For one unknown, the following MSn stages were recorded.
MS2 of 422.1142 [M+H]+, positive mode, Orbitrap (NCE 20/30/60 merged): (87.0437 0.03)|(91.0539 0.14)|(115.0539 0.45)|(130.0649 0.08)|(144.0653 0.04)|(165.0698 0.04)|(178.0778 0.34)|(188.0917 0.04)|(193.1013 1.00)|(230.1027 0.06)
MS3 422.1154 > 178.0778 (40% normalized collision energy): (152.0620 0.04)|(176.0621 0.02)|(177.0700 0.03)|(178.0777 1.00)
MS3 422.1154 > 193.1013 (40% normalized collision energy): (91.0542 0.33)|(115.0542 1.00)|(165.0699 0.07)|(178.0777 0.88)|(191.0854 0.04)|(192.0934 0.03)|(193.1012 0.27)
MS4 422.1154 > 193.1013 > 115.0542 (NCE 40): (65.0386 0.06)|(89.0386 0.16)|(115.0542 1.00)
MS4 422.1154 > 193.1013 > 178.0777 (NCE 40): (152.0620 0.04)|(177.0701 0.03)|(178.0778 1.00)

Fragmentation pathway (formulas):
C20H19F3N3O2S+ -(C5H6F3N3O2S)-> C15H13+ -(C6H6)-> C9H7+
C20H19F3N3O2S+ -(C5H6F3N3O2S)-> C15H13+ -(CH3)-> C14H10+
FORMULA: C20H18F3N3O2S
SMILES: Cn1cc(S(=O)(=O)N2Cc3ccccc3C(c3ccccc3)C2)c(C(F)(F)F)n1
